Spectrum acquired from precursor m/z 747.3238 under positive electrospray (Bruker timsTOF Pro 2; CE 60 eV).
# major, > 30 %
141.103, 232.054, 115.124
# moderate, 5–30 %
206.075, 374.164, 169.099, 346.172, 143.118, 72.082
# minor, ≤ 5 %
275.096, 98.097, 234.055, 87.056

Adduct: [2M+H]+
Formula: C18H23N5O2S
Precursor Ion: C36H47N10O4S2+
Rdbe: 10
Smiles: Cc1cc(C)cc(-c2nnc(NC(=O)N3CCNC(=O)C3C(C)C)s2)c1
